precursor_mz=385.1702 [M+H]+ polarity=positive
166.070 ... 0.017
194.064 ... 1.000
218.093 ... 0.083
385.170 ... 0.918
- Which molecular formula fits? C20H24N4O2S
- What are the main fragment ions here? 218.093 C11H12N3O2+; 194.064 C10H12NOS+
- Assigned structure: Cc1nc(C2CCCC2)sc1C(=O)N1CCN(C(=O)c2ccccn2)CC1
- Which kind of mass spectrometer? Bruker timsTOF Pro 2
- CE: 20 eV
- Collision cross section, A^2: 194.4
